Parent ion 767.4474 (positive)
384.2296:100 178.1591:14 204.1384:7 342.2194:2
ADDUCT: [2M+H]+
FORMULA: C22H29N3O3
RDBE: 10
SMILES: COc1cc(NC(=O)c2cc(C)n(C3CCCCC3)c2C)ccc1NC(C)=O
INSTRUMENT: Bruker timsTOF Pro 2
COLLISION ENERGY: 40 eV
CCS: 288.4
